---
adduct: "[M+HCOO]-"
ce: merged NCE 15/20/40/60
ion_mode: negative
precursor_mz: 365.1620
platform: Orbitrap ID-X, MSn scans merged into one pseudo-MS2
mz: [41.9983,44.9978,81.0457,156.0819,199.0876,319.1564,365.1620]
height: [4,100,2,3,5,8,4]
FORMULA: C19H20N4O
FRAGMENTS: 319.1564 C19H19N4O-; 199.0876 C12H11N2O-; 41.9983 CNO-
DIAGNOSTIC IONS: 41.9983 = cyanate
GROUPS: urea; benzene ring; pyrazole
SMILES: O=C(NCc1cccc2ccccc12)NC1CCn2nccc2C1
